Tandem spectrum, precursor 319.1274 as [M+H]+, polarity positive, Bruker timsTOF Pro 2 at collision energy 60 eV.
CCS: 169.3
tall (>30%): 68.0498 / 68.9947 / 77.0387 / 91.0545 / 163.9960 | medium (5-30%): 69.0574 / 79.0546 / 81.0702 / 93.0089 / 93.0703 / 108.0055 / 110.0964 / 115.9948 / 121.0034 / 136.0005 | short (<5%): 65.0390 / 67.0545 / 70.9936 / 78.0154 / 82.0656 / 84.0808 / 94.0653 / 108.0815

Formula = C14H17F3N2O3
Precursor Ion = C14H18F3N2O3+
Smiles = CCOC1CC2(CCN(C(=O)c3conc3C(F)(F)F)C2)C1
